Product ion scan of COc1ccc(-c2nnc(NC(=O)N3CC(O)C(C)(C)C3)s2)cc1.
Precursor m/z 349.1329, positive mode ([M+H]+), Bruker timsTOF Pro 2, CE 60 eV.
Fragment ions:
**>30%** 134.061, 191.015, 234.034 [C10H8N3O2S+], 133.053, 147.056
**5-30%** 219.010, 151.009 [C5H3N4S+], 69.009 [C2HN2O+], 77.039 [C6H5+], 151.022, 79.055 [C6H7+], 166.033, 119.037, 123.014, 81.071 [C6H9+], 85.970
Ion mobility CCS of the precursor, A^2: 188.5
